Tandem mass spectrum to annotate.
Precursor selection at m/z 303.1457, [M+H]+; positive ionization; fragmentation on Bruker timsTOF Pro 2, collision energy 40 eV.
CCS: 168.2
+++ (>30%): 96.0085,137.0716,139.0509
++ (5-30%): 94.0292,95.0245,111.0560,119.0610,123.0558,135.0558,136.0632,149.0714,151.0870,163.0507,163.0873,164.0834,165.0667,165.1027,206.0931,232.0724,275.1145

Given [M+H]+, one obtains M = 303.1457 - 1.0073 = 302.1384 Da.
Against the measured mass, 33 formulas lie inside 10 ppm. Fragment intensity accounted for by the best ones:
C15H18N4O3 +1.8 ppm, 100%
C12H19FN4O4 -2.0 ppm, 84%
C13H23N2O4P -3.7 ppm, 84%
C10H19ClN8O +4.6 ppm, 100%
C9H19N8O2P +5.2 ppm, 100%
Coverage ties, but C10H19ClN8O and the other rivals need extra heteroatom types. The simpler C15H18N4O3 is right (+1.8 ppm; RDBE 9).
Peak-by-peak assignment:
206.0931 C10H12N3O2+, loss of C5H7NO
164.0834 C8H10N3O+, loss of C7H9NO2
163.0873 C9H11N2O+, loss of C6H8N2O2
139.0509 C6H7N2O2+, loss of C9H12N2O
137.0716 C7H9N2O+, loss of C8H10N2O2
135.0558 C7H7N2O+, loss of C8H12N2O2
123.0558 C6H7N2O+, loss of C9H12N2O2
96.0085 C4H2NO2+, loss of C11H17N3O
94.0292 C5H4NO+, loss of C10H15N3O2
Substructure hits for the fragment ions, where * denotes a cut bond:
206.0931 *Oc1cccc(N2CCN(C(*)=O)CC2)n1
137.0716 *N(*)c1cccc(OCC)n1
135.0558 *N(*)c1cccc(OCC)n1
96.0085 *C(=O)c1ccon1
This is 1-(6-ethoxypyridin-2-yl)-4-(1,2-oxazole-3-carbonyl)piperazine (C15H18N4O3): c1ccc(N2CCN(C(=O)c3ccon3)CC2)nc1OCC
